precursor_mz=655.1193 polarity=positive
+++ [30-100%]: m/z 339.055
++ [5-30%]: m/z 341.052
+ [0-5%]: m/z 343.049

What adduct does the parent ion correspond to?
[2M+Na]+
Predicted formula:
C13H17ClN2O3S
Which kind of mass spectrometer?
Bruker timsTOF Pro 2
Collision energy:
stepped 20/40/60 eV
Collision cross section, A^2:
233.5
